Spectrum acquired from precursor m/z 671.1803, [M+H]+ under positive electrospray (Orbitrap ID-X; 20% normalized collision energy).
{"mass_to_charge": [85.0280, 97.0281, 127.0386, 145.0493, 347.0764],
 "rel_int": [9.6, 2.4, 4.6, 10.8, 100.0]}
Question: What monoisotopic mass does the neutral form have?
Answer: 670.1745
Question: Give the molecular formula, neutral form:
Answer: C29H34O18
Question: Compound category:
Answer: Flavonoid glycosides
Question: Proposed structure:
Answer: COc1cc(-c2oc3cc(O)c(OC)c(O)c3c(=O)c2OC2OC(COC3OC(CO)C(O)C(O)C3O)C(O)C(O)C2O)ccc1O
Question: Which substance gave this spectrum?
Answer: Spinacetin 3-gentiobioside
Question: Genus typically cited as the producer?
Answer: Spinacia
